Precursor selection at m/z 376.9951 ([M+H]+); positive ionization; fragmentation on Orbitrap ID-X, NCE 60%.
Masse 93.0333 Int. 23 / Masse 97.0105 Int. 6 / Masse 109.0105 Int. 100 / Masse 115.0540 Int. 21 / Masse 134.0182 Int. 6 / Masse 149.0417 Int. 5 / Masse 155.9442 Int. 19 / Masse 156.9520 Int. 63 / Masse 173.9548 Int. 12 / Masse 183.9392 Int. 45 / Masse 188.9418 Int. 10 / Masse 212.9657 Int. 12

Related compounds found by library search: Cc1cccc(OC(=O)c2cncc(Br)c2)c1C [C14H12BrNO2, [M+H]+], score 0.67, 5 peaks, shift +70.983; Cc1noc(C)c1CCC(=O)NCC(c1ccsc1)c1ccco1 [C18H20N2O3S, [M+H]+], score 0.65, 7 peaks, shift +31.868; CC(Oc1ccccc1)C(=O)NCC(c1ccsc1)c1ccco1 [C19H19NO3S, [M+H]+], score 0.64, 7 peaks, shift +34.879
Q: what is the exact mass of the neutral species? 375.9881
What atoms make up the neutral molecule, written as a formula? C16H13BrN2O2S
Can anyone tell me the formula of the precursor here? C16H14BrN2O2S+
MS2 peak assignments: 183.9392 C6H3BrNO+; 156.9520 C5H4BrN+; 155.9442 C5H3BrN+; 109.0105 C6H5S+; 93.0333 C6H5O+
Which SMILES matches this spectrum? O=C(NCC(c1ccsc1)c1ccco1)c1cncc(Br)c1
